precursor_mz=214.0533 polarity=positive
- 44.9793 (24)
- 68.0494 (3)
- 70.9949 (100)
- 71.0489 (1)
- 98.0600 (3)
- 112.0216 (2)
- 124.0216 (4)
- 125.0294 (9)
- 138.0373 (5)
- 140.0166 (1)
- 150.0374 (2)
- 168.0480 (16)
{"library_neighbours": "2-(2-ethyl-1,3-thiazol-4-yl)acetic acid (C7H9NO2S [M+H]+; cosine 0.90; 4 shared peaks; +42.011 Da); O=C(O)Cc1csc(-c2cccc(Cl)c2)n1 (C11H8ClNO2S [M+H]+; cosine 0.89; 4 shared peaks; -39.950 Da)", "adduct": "[M+H]+", "candidate_formulas": "C9H11NO3S (+0.3 ppm), C7H13F2NS2 (+1.3 ppm), C9H9ClFN3 (-4.1 ppm), C10H4FN5 (+4.5 ppm); 5 CHNOPSFCl formulas within 5 ppm", "formula": "C9H11NO3S", "smiles": "O=C(O)Cc1csc(C2CCOC2)n1", "instrument": "Orbitrap ID-X", "collision_energy": "NCE 60%"}
